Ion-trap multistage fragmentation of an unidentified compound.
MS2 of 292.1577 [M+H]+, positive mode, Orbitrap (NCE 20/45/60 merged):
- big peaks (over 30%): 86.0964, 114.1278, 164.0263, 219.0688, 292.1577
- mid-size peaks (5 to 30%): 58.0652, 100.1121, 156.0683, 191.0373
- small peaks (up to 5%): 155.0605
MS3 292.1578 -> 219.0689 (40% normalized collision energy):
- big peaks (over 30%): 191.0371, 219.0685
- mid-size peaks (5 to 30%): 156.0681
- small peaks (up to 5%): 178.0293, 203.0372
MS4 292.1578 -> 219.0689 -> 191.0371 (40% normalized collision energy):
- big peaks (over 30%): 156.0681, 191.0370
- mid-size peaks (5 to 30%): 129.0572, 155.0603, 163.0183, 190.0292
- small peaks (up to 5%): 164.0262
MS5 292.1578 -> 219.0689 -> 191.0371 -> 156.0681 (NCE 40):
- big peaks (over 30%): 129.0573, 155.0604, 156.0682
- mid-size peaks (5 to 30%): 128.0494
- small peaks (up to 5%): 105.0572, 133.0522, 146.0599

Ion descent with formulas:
C16H23ClN3+ -(C4H11N)-> C12H12ClN2+ -(C2H4)-> C10H8ClN2+ -(Cl)-> C10H8N2+
Best-fit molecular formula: C16H22ClN3
Deduced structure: CCN(CC)CCCNc1ccnc2cc(Cl)ccc12
Chemical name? AQ-13 free base
